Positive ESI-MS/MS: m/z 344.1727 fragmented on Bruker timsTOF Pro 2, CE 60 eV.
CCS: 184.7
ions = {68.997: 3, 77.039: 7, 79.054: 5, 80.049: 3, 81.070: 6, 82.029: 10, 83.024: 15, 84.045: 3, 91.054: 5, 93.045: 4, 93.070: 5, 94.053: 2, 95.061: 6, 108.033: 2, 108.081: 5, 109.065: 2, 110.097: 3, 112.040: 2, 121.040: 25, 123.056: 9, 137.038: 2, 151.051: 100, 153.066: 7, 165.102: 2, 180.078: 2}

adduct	[M+H]+
candidate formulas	C17H21N5O3 (+2.9 ppm), C12H21F4N5O2 (+6.7 ppm), C14H27F2NO4S (+7.4 ppm), C14H22F5N3O (-8.4 ppm); 42 CHNOPSFCl formulas within 10 ppm
formula	C17H21N5O3
fragments	153.066 C7H9N2O2+; 151.051 C7H7N2O2+; 123.056 C6H7N2O+; 121.040 C6H5N2O+; 83.024 C3H3N2O+
groups	amide; methoxy; pyrrolidine; pyrimidine
smiles	COc1nc(C)ncc1C(=O)N1CC2CCCC2(c2nc(C)no2)C1
